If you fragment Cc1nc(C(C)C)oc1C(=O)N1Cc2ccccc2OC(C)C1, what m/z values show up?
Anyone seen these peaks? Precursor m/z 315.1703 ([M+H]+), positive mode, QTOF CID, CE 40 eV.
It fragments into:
Mass: 84.045 107.050 124.076 126.092 152.071 162.092 209.129 315.171
int: 39 38 100 36 75 39 55 82
